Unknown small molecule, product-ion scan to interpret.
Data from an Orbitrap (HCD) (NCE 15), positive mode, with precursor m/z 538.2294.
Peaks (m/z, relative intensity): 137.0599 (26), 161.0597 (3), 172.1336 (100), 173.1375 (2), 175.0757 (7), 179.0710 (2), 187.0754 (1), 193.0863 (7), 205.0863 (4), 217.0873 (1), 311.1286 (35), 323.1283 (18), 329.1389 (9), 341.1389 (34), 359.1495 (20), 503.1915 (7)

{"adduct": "[M+NH4]+", "formula": "C26H32O11", "smiles": "COc1cc(C2Oc3c(OC)cc(C=CCO)cc3C2CO)ccc1OC1OC(CO)C(O)C(O)C1O", "name": "Dehydrodiconiferyl alcohol 4-O-beta-D-glucopyranoside", "reported_from": "Pedicularis torta, Pedicularis longiflora"}
